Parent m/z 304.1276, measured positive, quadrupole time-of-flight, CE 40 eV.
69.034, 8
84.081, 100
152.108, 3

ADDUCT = [M+H]+
FORMULA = C13H16F3N3O2
FRAGMENTS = 84.081 C5H10N+; 69.034 C4H5O+
SMILES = O=C(C1CC1)N1CCCCC1c1nnc(CC(F)(F)F)o1
